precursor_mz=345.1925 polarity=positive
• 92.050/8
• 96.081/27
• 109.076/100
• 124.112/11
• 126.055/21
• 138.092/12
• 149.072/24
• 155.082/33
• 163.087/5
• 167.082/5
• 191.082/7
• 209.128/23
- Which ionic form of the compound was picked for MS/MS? [M+H]+
- Possible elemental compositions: C18H24N4O3 (+1.1 ppm), C12H26F2N4O5 (-5.5 ppm), C13H30F2N4S2 (-8.1 ppm), C15H28N4O3S (-8.7 ppm), C18H29FO3S (+8.9 ppm); 43 CHNOPSFCl formulas within 10 ppm
- What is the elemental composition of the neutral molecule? C18H24N4O3
- What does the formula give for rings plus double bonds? 9
- Identify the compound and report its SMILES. Cc1ccnc(NC(=O)CN(C)C(=O)C2CC(=O)N(CC3CC3)C2)c1
- MS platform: Bruker timsTOF Pro 2
- Energy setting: 40 eV
- Collision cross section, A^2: 178.9
